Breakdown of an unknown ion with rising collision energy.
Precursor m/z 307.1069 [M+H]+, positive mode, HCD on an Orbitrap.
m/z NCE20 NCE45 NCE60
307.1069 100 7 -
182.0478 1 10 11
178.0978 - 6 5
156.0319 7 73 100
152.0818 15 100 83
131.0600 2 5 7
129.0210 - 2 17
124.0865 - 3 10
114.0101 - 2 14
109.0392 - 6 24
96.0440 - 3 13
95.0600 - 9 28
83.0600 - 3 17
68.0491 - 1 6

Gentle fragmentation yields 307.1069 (C13H16ClN6O+) as the main ion, while stronger fragmentation makes 156.0319 (C6H7ClN3+) the main ion.
formula: C13H15ClN6O
smiles: COc1ccnc(N2CCN(c3ncc(Cl)cn3)CC2)n1
name: 2-[4-(5-chloropyrimidin-2-yl)piperazin-1-yl]-4-methoxypyrimidine
